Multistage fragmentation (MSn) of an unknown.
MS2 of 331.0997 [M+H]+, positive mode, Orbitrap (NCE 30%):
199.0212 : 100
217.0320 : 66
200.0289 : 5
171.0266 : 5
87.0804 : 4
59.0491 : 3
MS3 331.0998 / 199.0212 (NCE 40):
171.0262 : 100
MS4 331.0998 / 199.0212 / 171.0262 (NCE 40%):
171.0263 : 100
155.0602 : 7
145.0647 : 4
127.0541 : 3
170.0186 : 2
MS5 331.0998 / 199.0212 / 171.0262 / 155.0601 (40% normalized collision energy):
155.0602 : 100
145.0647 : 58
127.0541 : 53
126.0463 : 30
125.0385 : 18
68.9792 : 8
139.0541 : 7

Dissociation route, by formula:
C18H19O4S+, minus C6H12O3 gives C12H7OS+, minus CO gives C11H7S+
FORMULA: C18H18O4S
SMILES: CCOC(=O)C(C)(C)Oc1cccc2c3ccccc3[s+]([O-])c12
